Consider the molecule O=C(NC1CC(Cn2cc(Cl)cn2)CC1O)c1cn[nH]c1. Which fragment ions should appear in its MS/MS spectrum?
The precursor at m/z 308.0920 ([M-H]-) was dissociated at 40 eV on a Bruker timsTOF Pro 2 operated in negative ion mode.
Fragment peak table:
• 100.991: 100
• 92.026: 64
• 67.031: 34
• 206.093: 12
• 110.035: 9
• 308.092: 8
• 204.079: 6
• 290.082: 3
Collision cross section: 180.6
